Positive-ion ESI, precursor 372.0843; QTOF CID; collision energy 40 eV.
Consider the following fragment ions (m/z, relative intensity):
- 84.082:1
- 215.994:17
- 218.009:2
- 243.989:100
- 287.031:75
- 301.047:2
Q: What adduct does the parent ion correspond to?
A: [M+H]+
Q: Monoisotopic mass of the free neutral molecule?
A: 371.0762
Q: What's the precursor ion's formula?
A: C18H18N3O2S2+
Q: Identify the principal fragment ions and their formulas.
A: 287.031 C14H11N2OS2+; 243.989 C12H6NOS2+; 215.994 C11H6NS2+
Q: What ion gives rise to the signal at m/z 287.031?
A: C14H11N2OS2+
Q: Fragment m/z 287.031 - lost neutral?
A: C4H7NO
Q: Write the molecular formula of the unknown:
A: C18H17N3O2S2
Q: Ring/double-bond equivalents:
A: 12
Q: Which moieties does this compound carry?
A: amide; lactam; benzene ring; piperazine; thiophene; thiazole
Q: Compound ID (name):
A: 4-[5-(1,3-benzothiazol-2-yl)thiophene-2-carbonyl]-3,3-dimethylpiperazin-2-one
Q: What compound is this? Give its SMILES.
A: CC1(C)C(=O)NCCN1C(=O)c1ccc(-c2nc3ccccc3s2)s1
